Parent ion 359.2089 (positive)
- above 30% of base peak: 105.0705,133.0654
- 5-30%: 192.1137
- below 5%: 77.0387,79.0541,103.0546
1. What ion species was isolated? [M+H]+
2. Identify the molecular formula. C19H26N4O3
3. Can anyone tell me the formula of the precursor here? C19H27N4O3+
4. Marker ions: 77.0387 = phenyl
5. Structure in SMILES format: Cc1cc(C)cc(C(=O)NCC2CC(c3nn(C)c(=O)n3C)CC2O)c1
6. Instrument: Bruker timsTOF Pro 2
7. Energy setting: 40 eV
8. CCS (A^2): 192.9
